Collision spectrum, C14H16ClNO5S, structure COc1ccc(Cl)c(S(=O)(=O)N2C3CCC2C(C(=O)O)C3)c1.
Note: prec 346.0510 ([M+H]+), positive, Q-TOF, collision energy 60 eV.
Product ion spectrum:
125.988 100
111.001 41
77.040 31
141.011 15
94.066 10
95.073 9
97.993 9
79.055 7
139.007 5
113.017 3
177.034 3
123.067 2
80.051 2
Collision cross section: 165.3
